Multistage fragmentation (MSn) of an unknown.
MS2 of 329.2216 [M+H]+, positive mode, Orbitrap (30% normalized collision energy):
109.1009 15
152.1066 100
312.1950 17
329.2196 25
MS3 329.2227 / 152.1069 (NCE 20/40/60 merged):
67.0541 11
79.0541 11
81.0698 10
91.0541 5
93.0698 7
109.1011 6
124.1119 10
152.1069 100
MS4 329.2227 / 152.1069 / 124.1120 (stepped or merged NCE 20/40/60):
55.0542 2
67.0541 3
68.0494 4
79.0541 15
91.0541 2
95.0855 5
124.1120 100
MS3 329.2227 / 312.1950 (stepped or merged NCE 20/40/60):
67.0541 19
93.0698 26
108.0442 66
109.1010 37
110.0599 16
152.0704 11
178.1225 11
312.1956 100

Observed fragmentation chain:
C20H29N2O2+, minus C11H15NO gives C9H14NO+, minus CO gives C8H14N+
C20H29N2O2+, minus H3N gives C20H26NO2+
1. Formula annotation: C20H28N2O2
2. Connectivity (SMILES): c1(OC2CCCC2)ccc(NC(=O)CC2CC3CCC(C2)N3)cc1
